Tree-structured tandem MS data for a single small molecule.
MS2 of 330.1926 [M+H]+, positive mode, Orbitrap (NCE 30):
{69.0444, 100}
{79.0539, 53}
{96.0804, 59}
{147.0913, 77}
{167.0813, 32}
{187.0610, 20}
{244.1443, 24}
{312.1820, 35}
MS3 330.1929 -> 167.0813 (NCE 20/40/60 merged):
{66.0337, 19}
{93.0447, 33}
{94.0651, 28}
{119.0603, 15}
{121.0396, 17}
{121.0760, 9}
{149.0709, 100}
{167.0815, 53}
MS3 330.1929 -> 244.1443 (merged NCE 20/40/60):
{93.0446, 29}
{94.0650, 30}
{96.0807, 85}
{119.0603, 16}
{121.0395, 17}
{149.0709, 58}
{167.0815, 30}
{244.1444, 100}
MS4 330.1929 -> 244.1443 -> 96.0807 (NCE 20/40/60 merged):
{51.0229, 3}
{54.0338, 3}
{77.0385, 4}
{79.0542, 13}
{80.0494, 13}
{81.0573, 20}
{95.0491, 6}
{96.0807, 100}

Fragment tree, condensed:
C17H24N5O2+ -(C3H6N2O)-> C14H18N3O+ -(C8H8N2O)-> C6H10N+
1. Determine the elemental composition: C17H23N5O2
2. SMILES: O=C(NC1CC(Cn2cccn2)CC1O)c1[nH]ncc1C1CCC1
